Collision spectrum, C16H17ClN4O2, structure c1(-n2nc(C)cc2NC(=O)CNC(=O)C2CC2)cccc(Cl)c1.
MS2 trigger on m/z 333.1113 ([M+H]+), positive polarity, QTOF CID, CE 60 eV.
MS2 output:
MINOR (below 5%)	150.011
MODERATE (5-30%)	104.050,105.058,126.011,130.066,131.061,140.027,145.077,156.069 [C10H8N2+],164.027,166.030,167.038,168.036,184.088 [C11H10N3+],208.064 [C10H11ClN3+]
MAJOR (above 30% of base peak)	132.069
